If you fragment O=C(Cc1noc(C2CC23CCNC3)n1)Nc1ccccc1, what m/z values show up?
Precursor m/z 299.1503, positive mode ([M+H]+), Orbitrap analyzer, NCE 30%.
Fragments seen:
**S, 30-100%** 94.0651 212.0819 230.0926
**M, 5-30%** 70.0650 111.0552 159.0552 176.0820 299.1504
